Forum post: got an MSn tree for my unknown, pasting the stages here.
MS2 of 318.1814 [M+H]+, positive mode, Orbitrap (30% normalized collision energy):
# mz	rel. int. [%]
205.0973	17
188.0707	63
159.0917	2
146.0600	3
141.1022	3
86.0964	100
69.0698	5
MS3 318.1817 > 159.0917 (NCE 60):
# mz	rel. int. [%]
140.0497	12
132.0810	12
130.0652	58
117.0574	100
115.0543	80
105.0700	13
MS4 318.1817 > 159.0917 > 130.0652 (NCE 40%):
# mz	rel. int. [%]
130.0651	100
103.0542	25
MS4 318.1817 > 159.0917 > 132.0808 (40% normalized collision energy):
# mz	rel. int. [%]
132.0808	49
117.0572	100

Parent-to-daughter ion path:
C17H24N3O3+ -(C7H13NO3)-> C10H11N2+ -(CH3N)-> C9H8N+
C17H24N3O3+ -(C7H13NO3)-> C10H11N2+ -(CHN)-> C9H10N+
{"formula": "C17H23N3O3", "smiles": "c12ccccc1c(CC(NC(=O)C(N)C(C)CC)C(=O)O)c[nH]2", "name": "isoleucyltryptophan"}
